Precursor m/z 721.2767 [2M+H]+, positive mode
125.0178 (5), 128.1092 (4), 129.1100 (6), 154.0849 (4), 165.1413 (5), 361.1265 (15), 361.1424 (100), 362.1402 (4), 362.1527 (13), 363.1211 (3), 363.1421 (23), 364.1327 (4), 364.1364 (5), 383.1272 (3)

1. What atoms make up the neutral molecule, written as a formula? C18H21ClN4O2
2. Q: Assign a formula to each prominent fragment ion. 361.1424 C18H22ClN4O2+
3. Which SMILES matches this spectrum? O=C(Nc1cnn(Cc2ccc(Cl)cc2)c1)N1CCC2(CCOC2)C1
4. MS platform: Bruker timsTOF Pro 2
5. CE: 40 eV
6. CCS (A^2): 272.4
